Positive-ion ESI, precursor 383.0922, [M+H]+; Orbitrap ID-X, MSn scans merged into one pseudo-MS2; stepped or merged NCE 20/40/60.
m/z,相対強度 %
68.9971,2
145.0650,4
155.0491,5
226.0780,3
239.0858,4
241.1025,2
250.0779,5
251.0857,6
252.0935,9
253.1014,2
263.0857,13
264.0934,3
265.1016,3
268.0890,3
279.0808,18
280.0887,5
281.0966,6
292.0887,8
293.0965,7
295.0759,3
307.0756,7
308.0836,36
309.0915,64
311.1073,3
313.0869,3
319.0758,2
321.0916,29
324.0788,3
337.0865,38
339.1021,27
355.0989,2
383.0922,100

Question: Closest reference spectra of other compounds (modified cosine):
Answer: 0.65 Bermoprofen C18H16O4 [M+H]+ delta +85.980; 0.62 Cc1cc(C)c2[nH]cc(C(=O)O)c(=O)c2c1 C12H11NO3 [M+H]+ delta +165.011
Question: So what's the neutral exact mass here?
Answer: 382.0841
Question: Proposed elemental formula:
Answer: C24H14O5
Question: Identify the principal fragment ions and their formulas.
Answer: 339.1021 C23H15O3+, 337.0865 C23H13O3+, 321.0916 C23H13O2+, 309.0915 C22H13O2+, 308.0836 C22H12O2+, 307.0756 C22H11O2+, 293.0965 C22H13O+, 292.0887 C22H12O+
Question: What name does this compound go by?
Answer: Resorcinolnaphthalein
Question: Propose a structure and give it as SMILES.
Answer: O=C1OC2(c3ccc(O)cc3Oc3cc(O)ccc32)c2cccc3cccc1c23
